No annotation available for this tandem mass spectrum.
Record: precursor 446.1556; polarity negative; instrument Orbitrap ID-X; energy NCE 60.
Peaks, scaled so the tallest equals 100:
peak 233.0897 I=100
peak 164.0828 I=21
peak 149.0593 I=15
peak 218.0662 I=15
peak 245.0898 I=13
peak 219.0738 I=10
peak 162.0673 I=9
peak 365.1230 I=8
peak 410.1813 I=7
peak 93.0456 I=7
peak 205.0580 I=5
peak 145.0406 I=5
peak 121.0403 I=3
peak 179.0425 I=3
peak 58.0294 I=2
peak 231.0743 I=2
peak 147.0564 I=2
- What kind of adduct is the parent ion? [M+Cl]-
- Suggest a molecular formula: C22H23F2N5O
- Which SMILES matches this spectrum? c1(C2CCN(c3ncccc3C(=O)N(C)C)CC2)ncc(-c2ccc(F)c(F)c2)[nH]1
